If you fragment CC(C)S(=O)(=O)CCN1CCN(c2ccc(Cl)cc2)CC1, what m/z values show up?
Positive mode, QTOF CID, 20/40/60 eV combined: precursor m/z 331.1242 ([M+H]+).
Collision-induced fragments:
> 30 %	154.0423 [C8H9ClN+] 331.1242 [C15H24ClN2O2S+] 169.1094
5–30 %	196.0754 84.0551 168.0399 209.0842 [C11H14ClN2+] 138.0085 111.0299
Collision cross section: 178.4
